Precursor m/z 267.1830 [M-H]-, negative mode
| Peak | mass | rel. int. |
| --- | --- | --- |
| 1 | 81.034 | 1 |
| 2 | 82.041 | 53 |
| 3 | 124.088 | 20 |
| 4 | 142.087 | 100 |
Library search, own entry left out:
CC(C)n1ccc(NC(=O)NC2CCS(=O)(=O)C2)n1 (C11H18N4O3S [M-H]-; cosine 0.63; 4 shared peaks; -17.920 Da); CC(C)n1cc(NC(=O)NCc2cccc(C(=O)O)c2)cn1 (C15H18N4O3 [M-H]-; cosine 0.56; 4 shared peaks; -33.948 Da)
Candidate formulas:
C13H24N4O2 (+1.3 ppm), C10H25FN4O3 (-3.0 ppm), C8H25ClN8 (+4.5 ppm)
Assigned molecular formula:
C13H24N4O2
Assign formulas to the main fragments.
142.087 C7H12NO2-; 124.088 C6H10N3-; 82.041 C3H4N3-
Propose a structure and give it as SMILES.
CCCn1nccc1NC(=O)NC(CO)C(C)(C)C
Best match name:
3-[(2S)-1-hydroxy-3,3-dimethylbutan-2-yl]-1-(1-propyl-1H-pyrazol-5-yl)urea
MS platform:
Bruker timsTOF Pro 2
Collision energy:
stepped 20/40/60 eV
Collision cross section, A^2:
168.7
